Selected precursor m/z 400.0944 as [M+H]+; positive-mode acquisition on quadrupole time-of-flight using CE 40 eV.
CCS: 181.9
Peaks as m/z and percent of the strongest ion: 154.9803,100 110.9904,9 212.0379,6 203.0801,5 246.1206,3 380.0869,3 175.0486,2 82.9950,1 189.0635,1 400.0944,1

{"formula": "C17H16F3N3O3S", "groups": "carboxylic acid; amide; aniline nitrogen; pyridine; thiophene; trifluoromethyl", "smiles": "O=C(O)c1ccc(C(=O)N2CCCN(c3ccc(C(F)(F)F)cn3)CC2)s1"}
